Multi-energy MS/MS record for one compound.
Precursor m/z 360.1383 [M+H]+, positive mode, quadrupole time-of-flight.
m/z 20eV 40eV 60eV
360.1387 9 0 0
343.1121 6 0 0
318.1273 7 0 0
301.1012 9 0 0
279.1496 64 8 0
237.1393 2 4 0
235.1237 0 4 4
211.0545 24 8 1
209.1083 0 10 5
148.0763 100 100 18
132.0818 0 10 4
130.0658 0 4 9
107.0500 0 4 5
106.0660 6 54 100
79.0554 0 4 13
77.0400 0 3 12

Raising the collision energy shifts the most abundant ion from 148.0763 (C9H10NO+) to 106.0660 (C7H8N+).
Base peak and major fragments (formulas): 279.1496 C18H19N2O+; 148.0763 C9H10NO+; 106.0660 C7H8N+; 79.0554 C6H7+; 77.0400 C6H5+
What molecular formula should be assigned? C18H21N3O3S
Give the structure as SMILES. CC(=O)Nc1cccc(CN2CCCc3ccc(S(N)(=O)=O)cc32)c1
Name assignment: N-{3-[(7-sulfamoyl-1,2,3,4-tetrahydroquinolin-1-yl)methyl]phenyl}acetamide
